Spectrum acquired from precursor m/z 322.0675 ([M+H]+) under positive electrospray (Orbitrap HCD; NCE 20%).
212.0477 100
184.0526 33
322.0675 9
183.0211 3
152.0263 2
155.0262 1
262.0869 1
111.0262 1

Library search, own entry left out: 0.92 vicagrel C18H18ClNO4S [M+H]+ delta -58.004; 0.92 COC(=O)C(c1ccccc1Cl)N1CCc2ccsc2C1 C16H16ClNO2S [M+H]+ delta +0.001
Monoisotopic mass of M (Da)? 321.0590
Formulas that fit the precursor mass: C16H10F3NO3 (-3.3 ppm), C11H16NO8P (-3.5 ppm), C16H16ClNO2S (+3.7 ppm), C9H15F3NO6P (+4.1 ppm); 38 CHNOPSFCl formulas within 5 ppm
MolecularFormula: C16H16ClNO2S
Main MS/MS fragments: 212.0477 C10H11ClNO2+; 184.0526 C9H11ClNO+
What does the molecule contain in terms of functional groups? ester, methoxy, tertiary amine, benzene ring, thiophene, aryl chloride
Compound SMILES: COC(=O)C(c1ccccc1Cl)N1CCc2sccc2C1
Title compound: clopidogrel
